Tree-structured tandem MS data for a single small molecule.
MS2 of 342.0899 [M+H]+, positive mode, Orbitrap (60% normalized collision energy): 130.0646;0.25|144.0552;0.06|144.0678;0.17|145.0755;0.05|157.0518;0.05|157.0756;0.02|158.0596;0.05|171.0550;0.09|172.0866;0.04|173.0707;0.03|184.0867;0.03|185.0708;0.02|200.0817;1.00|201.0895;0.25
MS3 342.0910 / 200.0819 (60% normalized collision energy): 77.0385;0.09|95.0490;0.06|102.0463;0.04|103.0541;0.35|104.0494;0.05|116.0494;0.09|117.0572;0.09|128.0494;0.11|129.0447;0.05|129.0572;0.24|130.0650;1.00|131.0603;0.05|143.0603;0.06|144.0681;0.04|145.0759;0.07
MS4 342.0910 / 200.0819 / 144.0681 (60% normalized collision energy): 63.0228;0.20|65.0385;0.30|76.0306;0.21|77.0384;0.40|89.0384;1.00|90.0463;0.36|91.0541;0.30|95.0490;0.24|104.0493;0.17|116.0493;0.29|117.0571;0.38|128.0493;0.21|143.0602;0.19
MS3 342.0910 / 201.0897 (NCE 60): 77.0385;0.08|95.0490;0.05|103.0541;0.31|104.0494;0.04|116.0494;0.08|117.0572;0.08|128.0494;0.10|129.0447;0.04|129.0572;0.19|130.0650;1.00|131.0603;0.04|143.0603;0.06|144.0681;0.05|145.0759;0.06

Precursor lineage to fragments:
C17H16N3O3S+, minus C6H6O2S gives C11H10N3O+, minus C2H2NO gives C9H8N2+
C17H16N3O3S+, minus C6H5O2S gives C11H11N3O+
Q: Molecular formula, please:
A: C17H15N3O3S
Q: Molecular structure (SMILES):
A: Cn1nc(-c2ccccc2NS(=O)(=O)c2ccccc2)ccc1=O
